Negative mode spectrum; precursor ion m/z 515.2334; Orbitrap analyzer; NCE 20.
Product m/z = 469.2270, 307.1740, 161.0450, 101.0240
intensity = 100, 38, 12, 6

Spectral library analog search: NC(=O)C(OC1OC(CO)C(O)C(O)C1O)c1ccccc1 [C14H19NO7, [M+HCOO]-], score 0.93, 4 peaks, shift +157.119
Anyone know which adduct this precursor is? [M+HCOO]-
Calculate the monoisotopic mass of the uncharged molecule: 470.2363
Formula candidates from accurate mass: C20H38O12 (-2.4 ppm), C24H39ClN2O3S (-3.8 ppm), C15H35ClF4N8S (+4.7 ppm); 84 CHNOPSFCl formulas within 5 ppm
Q: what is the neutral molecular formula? C20H38O12
Elemental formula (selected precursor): C21H39O14-
What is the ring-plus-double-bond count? 2
What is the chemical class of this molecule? Fatty Acyls / Fatty acyl glycosides
Canonical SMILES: CC(C)CCC(O)CCOC1OC(CO)C(O)C(O)C1OC1OC(CO)C(O)C(O)C1O
